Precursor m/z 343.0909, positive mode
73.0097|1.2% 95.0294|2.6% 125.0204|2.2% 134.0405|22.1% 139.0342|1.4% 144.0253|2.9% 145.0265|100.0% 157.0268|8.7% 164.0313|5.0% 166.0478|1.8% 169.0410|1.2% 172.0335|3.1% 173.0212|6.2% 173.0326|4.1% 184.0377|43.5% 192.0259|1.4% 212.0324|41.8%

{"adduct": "[M+H]+", "candidate_formulas": "C16H17F2O4P (+1.1 ppm), C12H20ClF5OS (-2.1 ppm), C13H18F3O5P (-2.3 ppm), C15H13F3N2O4 (+2.6 ppm), C17H14N2O6 (-4.6 ppm); 105 CHNOPSFCl formulas within 10 ppm", "formula": "C15H13F3N2O4", "precursor_ion": "C15H14F3N2O4+", "fragments": "212.0324 C10H5F3NO+, 184.0377 C9H5F3N+, 145.0265 C7H4F3+", "smiles": "Cc1onc(-c2ccc(C(F)(F)F)cc2)c1C(=O)OC(C)C(N)=O", "instrument": "Bruker timsTOF Pro 2", "collision_energy": "60 eV", "ccs": "174.7"}
